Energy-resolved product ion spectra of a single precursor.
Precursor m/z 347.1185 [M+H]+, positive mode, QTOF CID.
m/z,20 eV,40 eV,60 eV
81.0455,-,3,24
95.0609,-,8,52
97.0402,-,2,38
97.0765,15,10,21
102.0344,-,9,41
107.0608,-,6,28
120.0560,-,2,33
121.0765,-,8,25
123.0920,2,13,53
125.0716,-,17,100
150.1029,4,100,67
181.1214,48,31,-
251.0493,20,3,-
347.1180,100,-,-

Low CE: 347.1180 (C16H19N4O3S+) most intense. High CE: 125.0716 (C6H9N2O+) most intense.
1. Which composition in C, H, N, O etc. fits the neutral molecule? C16H18N4O3S
2. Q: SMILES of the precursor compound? CCn1cc(C2CN(S(=O)(=O)c3ccccc3C#N)CCO2)cn1
3. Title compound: 2-{[2-(1-ethyl-1H-pyrazol-4-yl)morpholin-4-yl]sulfonyl}benzonitrile
